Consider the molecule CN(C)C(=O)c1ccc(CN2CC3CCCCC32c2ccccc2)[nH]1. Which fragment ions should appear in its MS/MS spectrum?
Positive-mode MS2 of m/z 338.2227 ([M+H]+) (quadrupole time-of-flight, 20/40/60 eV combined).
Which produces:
78.0344:108[C5H4N+] 80.0501:30[C5H6N+] 91.0547:20[C7H7+] 106.0291:279[C6H4NO+] 108.0448:32[C6H6NO+] 123.0921:45[C7H11N2+] 129.0704:24[C10H9+] 151.0872:999[C8H11N2O+] 171.1171:36[C13H15+] 188.1437:154[C13H18N+]
Ion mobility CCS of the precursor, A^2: 181.8
